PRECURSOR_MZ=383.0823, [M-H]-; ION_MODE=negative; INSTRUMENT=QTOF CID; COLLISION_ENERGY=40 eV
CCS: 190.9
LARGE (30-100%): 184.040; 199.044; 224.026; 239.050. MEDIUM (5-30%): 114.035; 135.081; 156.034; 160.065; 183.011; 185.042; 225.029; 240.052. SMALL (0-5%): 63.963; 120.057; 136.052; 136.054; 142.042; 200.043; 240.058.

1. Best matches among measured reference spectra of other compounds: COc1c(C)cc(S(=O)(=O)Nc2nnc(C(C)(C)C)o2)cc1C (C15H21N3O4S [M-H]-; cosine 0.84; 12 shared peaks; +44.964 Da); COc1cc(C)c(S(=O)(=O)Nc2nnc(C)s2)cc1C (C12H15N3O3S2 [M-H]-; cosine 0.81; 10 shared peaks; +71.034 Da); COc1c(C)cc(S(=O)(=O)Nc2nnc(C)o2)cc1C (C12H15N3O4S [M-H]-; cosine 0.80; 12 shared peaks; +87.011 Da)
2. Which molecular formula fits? C18H16N4O4S
3. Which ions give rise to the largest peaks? 199.044 C9H11O3S-; 183.011 C8H7O3S-; 142.042 C8H4N3-; 135.081 C9H11O-
4. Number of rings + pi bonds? 13
5. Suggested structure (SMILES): COc1cc(C)c(S(=O)(=O)Nc2nnc(-c3cccc(C#N)c3)o2)cc1C
